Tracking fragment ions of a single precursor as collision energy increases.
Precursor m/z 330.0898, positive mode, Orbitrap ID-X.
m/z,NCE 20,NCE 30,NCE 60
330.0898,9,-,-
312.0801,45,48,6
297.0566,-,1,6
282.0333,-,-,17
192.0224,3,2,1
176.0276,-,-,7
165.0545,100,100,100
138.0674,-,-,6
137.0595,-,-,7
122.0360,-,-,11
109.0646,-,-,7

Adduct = [M+H]+
Fragments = 312.0801 C16H14N3O2S+, 282.0333 C14H8N3O2S+, 165.0545 C9H9O3+, 122.0360 C7H6O2+
Formula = C16H15N3O3S
Smiles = COc1ccc(C(=O)Nc2c(C)ccc3nsnc23)c(OC)c1
Name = 2,4-dimethoxy-N-(5-methyl-2,1,3-benzothiadiazol-4-yl)benzamide
